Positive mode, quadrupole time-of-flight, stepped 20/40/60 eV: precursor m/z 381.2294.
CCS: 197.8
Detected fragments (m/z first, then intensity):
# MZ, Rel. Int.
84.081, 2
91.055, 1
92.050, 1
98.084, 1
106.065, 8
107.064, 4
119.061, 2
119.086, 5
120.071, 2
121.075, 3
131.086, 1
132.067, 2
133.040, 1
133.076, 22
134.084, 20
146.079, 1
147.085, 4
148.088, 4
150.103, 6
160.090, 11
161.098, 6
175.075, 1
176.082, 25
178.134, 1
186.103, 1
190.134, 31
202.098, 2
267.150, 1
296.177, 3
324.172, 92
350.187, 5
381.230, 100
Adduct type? [M+H]+. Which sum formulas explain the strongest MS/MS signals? 324.172 C19H22N3O2+; 190.134 C11H16N3+; 176.082 C9H10N3O+; 134.084 C8H10N2+; 133.076 C8H9N2+. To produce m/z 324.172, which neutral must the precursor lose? C3H7N. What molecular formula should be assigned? C22H28N4O2. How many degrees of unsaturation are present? 11. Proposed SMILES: Cc1cc2c(cc1C)OC(C(=O)NCc1ccc(N3CCN(C)CC3)nc1)C2.
